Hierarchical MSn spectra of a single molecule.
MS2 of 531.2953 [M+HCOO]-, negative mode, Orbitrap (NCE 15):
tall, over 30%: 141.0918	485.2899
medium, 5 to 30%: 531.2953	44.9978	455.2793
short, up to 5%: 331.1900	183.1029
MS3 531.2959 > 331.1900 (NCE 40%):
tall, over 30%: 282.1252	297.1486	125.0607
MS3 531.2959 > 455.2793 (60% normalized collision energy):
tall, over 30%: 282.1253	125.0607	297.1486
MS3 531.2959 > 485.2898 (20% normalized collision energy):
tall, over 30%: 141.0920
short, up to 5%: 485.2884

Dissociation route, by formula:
C30H43O8- -(C10H16O4)-> C20H27O4-
C30H43O8- -(C2H4O3)-> C28H39O5-
C30H43O8- -(CH2O2)-> C29H41O6-
Q: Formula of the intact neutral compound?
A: C29H42O6
Q: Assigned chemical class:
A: Steroids and steroid derivatives / Pregnane steroids
Q: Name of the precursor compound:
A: Hydrocortisone cypionate
Q: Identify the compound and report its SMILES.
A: CC12CCC(=O)C=C1CCC1C2C(O)CC2(C)C1CCC2(O)C(=O)COC(=O)CCC1CCCC1
